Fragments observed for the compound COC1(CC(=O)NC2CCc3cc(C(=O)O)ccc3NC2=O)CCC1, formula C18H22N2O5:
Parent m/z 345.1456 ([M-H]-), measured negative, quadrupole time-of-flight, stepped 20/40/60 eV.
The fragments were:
{"peak_list": [[106.066, 6, "C7H8N-"], [118.066, 14, "C8H8N-"], [130.066, 5, "C9H8N-"], [162.057, 7, "C9H8NO2-"], [175.088, 41, "C10H11N2O-"], [219.078, 74, "C11H11N2O3-"], [301.156, 10, "C17H21N2O3-"], [345.145, 100, "C18H21N2O5-"]]}
Ion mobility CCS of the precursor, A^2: 188.6
